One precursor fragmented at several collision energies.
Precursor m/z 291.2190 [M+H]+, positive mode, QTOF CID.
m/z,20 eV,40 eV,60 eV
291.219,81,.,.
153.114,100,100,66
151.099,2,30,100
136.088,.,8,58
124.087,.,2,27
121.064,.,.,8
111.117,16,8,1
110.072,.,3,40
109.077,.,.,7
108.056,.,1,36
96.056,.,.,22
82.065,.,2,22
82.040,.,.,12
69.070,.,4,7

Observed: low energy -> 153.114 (C7H13N4+) base peak; high energy -> 151.099 (C7H11N4+) base peak.
What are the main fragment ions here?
153.114 C7H13N4+, 151.099 C7H11N4+, 136.088 C7H10N3+, 124.087 C6H10N3+, 111.117 C8H15+, 110.072 C5H8N3+, 108.056 C5H6N3+, 96.056 C4H6N3+
From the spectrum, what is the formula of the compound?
C16H26N4O
Annotated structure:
CCC1CCC(C(=O)N2CCC(c3nnc[nH]3)CC2)CC1
